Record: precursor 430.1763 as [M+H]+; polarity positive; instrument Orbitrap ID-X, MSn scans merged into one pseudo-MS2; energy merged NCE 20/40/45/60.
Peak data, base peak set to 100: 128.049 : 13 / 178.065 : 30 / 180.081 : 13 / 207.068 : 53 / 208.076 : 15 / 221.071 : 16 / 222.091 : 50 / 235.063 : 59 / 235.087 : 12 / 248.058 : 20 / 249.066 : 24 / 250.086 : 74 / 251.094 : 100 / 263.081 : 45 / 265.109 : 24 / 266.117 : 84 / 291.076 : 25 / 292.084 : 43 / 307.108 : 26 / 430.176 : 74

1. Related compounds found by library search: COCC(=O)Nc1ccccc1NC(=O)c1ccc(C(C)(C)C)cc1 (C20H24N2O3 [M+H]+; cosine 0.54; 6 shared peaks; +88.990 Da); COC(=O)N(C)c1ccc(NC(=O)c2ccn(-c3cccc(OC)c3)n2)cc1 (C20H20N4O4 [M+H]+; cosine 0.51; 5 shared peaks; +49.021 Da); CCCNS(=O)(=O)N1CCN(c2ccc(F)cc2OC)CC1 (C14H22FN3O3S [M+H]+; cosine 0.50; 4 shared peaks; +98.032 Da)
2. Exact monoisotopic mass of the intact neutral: 429.1689
3. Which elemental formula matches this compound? C25H23N3O4
4. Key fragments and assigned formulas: 266.117 C17H16NO2+, 251.094 C16H13NO2+, 250.086 C16H12NO2+
5. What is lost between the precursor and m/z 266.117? C8H8N2O2
6. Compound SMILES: COc1ccc(-c2cc(C(=O)NN=C(C)c3ccc(C)o3)c3ccccc3n2)c(OC)c1
